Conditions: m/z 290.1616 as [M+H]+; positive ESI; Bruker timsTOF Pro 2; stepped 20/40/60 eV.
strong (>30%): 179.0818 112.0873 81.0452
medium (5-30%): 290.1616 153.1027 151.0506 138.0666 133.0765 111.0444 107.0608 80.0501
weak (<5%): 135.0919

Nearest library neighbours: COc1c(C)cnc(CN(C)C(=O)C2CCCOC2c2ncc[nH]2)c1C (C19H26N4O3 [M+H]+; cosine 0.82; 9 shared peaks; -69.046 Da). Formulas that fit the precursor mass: C14H19N5O2 (+1.6 ppm), C9H22F3N5S (-1.7 ppm), C14H27NOS2 (+3.2 ppm), C11H23ClF3N3 (+3.7 ppm), C9H19F4N5O (+6.1 ppm); 11 CHNOPSFCl formulas within 10 ppm. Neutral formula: C14H19N5O2. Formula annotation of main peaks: 179.0818 C9H11N2O2+; 153.1027 C8H13N2O+; 151.0506 C7H7N2O2+; 138.0666 C6H8N3O+; 112.0873 C5H10N3+; 107.0608 C6H7N2+; 81.0452 C4H5N2+; 80.0501 C5H6N+. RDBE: 8. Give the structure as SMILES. CN(Cc1cc[nH]n1)C(=O)C1CCCOC1c1cn[nH]c1.
